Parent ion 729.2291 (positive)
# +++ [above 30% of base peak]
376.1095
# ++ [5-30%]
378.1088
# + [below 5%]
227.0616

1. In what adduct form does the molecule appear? [2M+Na]+
2. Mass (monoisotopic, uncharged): 353.1198
3. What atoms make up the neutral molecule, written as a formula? C19H19N3O2S
4. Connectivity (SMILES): O=C(NCc1cccc(O)c1)N1CCCC1c1nc2ccccc2s1
5. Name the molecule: 2-(1,3-benzothiazol-2-yl)-N-[(3-hydroxyphenyl)methyl]pyrrolidine-1-carboxamide
6. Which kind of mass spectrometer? Bruker timsTOF Pro 2
7. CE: 20/40/60 eV combined
8. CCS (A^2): 250.9
